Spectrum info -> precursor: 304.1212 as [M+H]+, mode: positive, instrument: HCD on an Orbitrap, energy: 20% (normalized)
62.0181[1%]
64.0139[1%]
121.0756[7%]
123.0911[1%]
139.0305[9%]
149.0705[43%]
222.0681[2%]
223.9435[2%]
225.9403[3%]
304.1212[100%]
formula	C16H18ClN3O
fragments	149.0705 C8H9N2O+, 139.0305 C8H8Cl+, 121.0756 C7H9N2+
smiles	Cn1cc(C2CC2C(=O)NCCc2ccc(Cl)cc2)cn1
